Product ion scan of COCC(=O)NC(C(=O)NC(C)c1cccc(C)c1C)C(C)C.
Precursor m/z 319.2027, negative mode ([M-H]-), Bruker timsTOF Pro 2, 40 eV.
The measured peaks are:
115.0874, 999 <C5H11N2O->
247.1823, 405 <C15H23N2O->
187.1082, 148 <C8H15N2O3->
